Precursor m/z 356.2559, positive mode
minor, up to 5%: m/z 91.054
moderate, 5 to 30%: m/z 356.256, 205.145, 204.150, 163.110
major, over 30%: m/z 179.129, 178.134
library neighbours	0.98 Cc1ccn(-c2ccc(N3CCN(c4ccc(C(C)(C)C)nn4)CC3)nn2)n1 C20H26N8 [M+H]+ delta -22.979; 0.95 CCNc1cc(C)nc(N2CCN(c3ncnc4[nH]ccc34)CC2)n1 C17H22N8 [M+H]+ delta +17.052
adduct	[M+H]+
formula	C19H29N7
fragments	205.145 C11H17N4+, 204.150 C12H18N3+, 179.129 C9H15N4+, 178.134 C10H16N3+, 163.110 C9H13N3+
smiles	CCNc1cc(C)nc(N2CCN(c3ccc(C(C)(C)C)nn3)CC2)n1
instrument	Orbitrap ID-X
collision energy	NCE 45%
